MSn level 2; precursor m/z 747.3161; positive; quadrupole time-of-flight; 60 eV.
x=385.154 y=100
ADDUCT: [2M+Na]+
FORMULA: C22H22N2O3
GROUPS: amide; benzene ring; pyrrolidine; furan
SMILES: O=C(NCCC(=O)N1CCCC1c1cccc2ccccc12)c1ccco1
